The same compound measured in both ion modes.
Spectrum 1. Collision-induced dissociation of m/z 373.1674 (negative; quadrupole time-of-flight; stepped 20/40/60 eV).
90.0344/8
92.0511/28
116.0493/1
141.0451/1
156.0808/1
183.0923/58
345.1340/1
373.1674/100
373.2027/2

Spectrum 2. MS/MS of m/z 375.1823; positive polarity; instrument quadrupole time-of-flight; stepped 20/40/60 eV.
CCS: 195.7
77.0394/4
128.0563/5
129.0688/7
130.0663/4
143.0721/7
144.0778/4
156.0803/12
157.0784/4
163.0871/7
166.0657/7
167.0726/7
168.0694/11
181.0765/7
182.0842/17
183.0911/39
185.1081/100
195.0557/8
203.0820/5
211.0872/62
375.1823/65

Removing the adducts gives 374.1747 from 373.1674 as [M-H]-, 374.1750 from 375.1823 as [M+H]+.
- Formula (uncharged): C22H22N4O2
- Fragmentation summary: from the [M+H]+ precursor, 211.0872 C13H11N2O+; 185.1081 C12H13N2+; 183.0911 C12H11N2+; 182.0842 C12H10N2+; 168.0694 C11H8N2+
- What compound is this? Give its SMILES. CN1CCOc2ccc(NC(=O)c3cnn(-c4ccccc4)c3C3CC3)cc21
